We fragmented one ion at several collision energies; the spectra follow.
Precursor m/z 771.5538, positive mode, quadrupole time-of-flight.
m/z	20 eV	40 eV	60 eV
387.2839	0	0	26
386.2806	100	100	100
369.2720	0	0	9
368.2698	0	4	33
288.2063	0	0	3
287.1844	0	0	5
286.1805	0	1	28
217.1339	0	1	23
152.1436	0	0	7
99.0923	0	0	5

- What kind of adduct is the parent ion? [2M+H]+
- Formula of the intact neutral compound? C23H35N3O2
- Compound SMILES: c1(C(=O)N2CC(C)(C)OC3(CCCC3)C2)ccc(CN2CCN(C)CC2)cc1
- Which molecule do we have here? 7,7-dimethyl-9-{4-[(4-methylpiperazin-1-yl)methyl]benzoyl}-6-oxa-9-azaspiro[4.5]decane
